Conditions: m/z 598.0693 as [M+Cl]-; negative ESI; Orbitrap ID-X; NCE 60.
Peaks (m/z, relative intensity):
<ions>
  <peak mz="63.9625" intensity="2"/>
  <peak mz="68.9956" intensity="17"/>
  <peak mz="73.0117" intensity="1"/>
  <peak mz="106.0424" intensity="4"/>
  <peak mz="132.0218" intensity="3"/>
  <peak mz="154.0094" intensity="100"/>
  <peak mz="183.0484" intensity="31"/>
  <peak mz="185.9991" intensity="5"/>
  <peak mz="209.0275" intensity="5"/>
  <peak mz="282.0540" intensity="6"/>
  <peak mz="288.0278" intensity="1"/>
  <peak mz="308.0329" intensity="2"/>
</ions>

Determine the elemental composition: C25H20F7NO4S. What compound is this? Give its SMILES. CCS(=O)(=O)c1ccc(CC(=O)Nc2ccc(-c3ccc(C(O)(C(F)(F)F)C(F)(F)F)cc3F)cc2)cc1.
